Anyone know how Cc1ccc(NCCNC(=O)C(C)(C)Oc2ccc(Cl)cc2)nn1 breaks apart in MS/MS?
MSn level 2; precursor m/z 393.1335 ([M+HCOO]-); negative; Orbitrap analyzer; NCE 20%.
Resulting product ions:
44.9977;34  261.0903;100  347.1273;11 [C17H20ClN4O2-]
